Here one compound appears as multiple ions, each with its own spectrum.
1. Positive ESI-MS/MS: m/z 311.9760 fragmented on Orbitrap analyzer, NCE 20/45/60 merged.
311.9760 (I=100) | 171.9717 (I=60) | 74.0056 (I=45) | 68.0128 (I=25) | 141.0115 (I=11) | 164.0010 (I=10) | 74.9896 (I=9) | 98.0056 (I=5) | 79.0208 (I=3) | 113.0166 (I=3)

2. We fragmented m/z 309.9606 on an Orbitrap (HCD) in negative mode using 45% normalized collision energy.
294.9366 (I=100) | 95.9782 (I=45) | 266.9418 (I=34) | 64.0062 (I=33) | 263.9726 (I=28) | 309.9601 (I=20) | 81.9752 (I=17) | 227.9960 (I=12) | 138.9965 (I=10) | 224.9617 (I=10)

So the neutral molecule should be 310.9687 from 311.9760 as [M+H]+; 310.9679 from 309.9606 as [M-H]-.
- Identify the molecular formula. C12H7Cl2N3OS
- Which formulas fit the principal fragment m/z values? from the [M-H]- precursor, 294.9366 C11H3Cl2N3OS-, 263.9726 C11H4Cl2N3O-, 227.9960 C11H3ClN3O-, 138.9965 C5H3N2OS-
- Structure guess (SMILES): CSc1nc(-c2ccc(Cl)cc2Cl)[nH]c(=O)c1C#N
